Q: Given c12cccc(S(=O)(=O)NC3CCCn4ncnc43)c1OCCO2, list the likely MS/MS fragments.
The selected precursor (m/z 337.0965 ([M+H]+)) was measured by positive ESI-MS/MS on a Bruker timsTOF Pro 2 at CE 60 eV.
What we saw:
77.0392 32 C6H5+
78.0340 37
79.0180 53 C5H3O+
79.0555 31 C6H7+
82.0405 26 C3H4N3+
95.0612 90 C5H7N2+
96.0570 49 C4H6N3+
107.0133 999 C6H3O2+
107.0471 36
121.0650 26 C8H9O+
122.0719 946 C6H8N3+
135.0444 66 C8H7O2+
CCS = 171.2
